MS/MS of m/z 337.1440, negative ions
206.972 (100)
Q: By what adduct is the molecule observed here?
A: [M+Cl]-
Q: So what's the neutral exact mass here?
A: 302.1743
Q: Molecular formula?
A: C16H22N4O2
Q: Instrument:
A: Orbitrap ID-X
Q: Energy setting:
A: NCE 20%
